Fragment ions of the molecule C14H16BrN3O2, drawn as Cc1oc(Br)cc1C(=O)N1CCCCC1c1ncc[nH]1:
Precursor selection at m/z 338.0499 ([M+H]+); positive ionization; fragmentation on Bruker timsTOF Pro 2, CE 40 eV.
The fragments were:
{"mz": [84.0814, 116.9337, 135.0921, 158.9443, 186.9393],
 "i": [86, 30, 99, 29, 1000],
 "assignment": ["C5H10N+", "C3H2Br+", "C8H11N2+", "C5H4BrO+", "C6H4BrO2+"]}
Collision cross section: 171.4
